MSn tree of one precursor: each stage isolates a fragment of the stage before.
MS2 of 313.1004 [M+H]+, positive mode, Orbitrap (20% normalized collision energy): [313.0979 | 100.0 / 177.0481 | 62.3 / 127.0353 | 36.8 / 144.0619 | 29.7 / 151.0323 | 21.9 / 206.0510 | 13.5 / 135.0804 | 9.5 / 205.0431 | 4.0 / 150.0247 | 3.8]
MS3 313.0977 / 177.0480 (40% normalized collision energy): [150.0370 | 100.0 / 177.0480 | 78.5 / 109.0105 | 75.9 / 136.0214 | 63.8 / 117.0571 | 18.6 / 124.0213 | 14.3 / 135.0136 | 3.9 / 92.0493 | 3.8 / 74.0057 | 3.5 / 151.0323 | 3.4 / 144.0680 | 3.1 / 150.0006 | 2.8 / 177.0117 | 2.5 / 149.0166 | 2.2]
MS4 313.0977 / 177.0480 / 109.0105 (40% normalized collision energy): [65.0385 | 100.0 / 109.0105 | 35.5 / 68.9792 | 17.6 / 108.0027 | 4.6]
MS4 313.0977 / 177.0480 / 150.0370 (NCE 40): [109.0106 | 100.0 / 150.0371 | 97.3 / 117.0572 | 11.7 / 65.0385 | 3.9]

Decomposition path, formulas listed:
C17H17N2O2S+, minus C8H8O2 gives C9H9N2S+, minus CHN gives C8H8NS+
{"formula": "C17H16N2O2S", "smiles": "c1ccc(C)c(OC(C)C(=O)Nc2nc3ccccc3s2)c1"}
